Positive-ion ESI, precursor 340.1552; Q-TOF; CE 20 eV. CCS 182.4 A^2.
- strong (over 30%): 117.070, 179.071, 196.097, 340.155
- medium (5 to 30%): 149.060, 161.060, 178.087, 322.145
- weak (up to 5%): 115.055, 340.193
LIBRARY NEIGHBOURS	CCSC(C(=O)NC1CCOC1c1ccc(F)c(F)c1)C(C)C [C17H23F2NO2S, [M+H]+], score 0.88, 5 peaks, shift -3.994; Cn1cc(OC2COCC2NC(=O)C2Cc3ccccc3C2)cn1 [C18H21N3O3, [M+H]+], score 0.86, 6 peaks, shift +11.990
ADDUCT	[M+H]+
CANDIDATE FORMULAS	C20H21NO4 (+2.6 ppm), C10H22FN7O3S (-2.8 ppm), C12H26ClN5O2S (-4.9 ppm), C15H27F2NOS2 (-6.8 ppm), C13H18FN7O3 (+7.1 ppm); 47 CHNOPSFCl formulas within 10 ppm
FORMULA	C20H21NO4
PRECURSOR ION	C20H22NO4+
FRAGMENTS	322.145 C20H20NO3+; 196.097 C10H14NO3+; 179.071 C10H11O3+; 178.087 C10H12NO2+; 117.070 C9H9+
RDBE	11
SMILES	COc1cc(C(=O)O)ccc1CCNC(=O)C1CCc2ccccc21
